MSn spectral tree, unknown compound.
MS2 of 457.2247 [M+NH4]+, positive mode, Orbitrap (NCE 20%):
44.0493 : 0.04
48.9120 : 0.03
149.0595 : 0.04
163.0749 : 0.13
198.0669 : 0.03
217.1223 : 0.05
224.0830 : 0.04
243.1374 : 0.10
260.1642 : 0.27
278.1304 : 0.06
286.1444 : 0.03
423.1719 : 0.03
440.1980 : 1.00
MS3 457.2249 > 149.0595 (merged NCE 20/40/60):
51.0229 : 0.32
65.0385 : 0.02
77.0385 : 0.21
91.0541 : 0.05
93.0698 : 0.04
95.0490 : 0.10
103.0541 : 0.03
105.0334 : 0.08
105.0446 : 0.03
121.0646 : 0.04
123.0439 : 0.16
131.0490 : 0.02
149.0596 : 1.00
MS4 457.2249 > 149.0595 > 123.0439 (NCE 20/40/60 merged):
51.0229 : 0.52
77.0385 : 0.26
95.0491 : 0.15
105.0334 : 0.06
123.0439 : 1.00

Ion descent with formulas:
C24H30FN4O4+ -(C15H21FN4O2)-> C9H9O2+ -(C2H2)-> C7H7O2+
FORMULA: C24H26FN3O4
SMILES: CC1c2cc3c(cc2C2(CCCC2)CN1C(=O)Nc1ccc(F)c(C(N)=O)c1)OCCO3
